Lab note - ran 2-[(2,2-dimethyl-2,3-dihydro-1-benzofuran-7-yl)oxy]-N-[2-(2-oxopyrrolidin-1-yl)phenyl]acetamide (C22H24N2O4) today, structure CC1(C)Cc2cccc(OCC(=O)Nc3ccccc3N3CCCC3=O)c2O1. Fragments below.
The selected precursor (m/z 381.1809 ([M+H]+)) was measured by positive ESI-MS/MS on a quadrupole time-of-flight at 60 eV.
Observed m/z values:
MZ | relative abundance
---: | ---:
77.039 | 18
91.054 | 29
119.061 | 71
120.068 | 43
131.060 | 13
132.071 | 19
133.076 | 26
135.044 | 100
145.077 | 14
146.084 | 18
147.088 | 15
159.092 | 64
161.107 | 13
171.092 | 15
177.102 | 16
189.102 | 15
